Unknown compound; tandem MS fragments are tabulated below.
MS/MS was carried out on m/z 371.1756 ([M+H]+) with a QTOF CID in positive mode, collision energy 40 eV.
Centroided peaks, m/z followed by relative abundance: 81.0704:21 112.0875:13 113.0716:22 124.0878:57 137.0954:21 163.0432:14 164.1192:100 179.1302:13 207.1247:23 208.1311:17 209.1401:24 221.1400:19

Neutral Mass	370.1675
Precursor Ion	C16H27N4O4S+
Fragments	209.1401 C10H17N4O+, 207.1247 C10H15N4O+, 179.1302 C9H15N4+, 164.1192 C9H14N3+, 163.0432 C6H11O3S+, 124.0878 C6H10N3+, 113.0716 C5H9N2O+, 81.0704 C6H9+
Formula	C16H26N4O4S
Rdbe	6
Groups	lactam, sulfonamide, pyrazole
Smiles	Cc1cc(N2CCCC(NS(=O)(=O)CC3CCOCC3)C2=O)n(C)n1
